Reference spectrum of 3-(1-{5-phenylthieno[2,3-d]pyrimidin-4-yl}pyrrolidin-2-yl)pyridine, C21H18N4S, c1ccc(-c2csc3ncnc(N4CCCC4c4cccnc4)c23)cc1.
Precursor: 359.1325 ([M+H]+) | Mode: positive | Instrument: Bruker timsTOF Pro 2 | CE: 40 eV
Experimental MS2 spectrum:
80.0489 Th, 3
106.0650 Th, 6
115.0546 Th, 23
117.0577 Th, 21
130.0656 Th, 25
132.0812 Th, 100
147.0926 Th, 2
211.0339 Th, 2
213.0485 Th, 4
228.0600 Th, 33
240.0599 Th, 25
251.0651 Th, 3
252.0599 Th, 7
254.0743 Th, 5
266.0753 Th, 7
267.0829 Th, 3
280.0913 Th, 7
359.1338 Th, 12
CCS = 181.6
